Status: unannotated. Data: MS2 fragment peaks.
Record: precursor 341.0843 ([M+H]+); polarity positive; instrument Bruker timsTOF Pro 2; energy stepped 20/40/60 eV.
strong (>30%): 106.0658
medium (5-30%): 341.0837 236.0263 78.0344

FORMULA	C14H17ClN4O2S
SMILES	CCNc1ncc(S(=O)(=O)NCCc2ccccn2)cc1Cl
